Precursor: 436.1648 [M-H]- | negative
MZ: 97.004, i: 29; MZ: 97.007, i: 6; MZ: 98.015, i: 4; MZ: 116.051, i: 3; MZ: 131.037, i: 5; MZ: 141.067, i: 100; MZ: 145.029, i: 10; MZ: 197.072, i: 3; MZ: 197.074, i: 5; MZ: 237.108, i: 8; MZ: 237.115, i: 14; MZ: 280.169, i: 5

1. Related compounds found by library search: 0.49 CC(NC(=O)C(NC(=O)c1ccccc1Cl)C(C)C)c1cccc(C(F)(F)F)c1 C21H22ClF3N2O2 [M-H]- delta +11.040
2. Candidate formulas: C21H28ClN3O5 (+0.7 ppm), C13H32ClN5O7S (+2.2 ppm), C12H29FN5O9P (+7.7 ppm), C13H28ClF3N7O2P (+8.7 ppm); 172 CHNOPSFCl formulas within 10 ppm
3. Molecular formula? C21H28ClN3O5
4. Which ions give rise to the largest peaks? 197.072 C12H9N2O-; 141.067 C6H9N2O2-
5. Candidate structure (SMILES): C1CN(C(C(=O)O)C(C)C)C(=O)C1NC(=O)C(NC(=O)c1ccccc1Cl)C(C)C
6. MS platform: Bruker timsTOF Pro 2
7. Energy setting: 60 eV
8. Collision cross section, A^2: 199.2
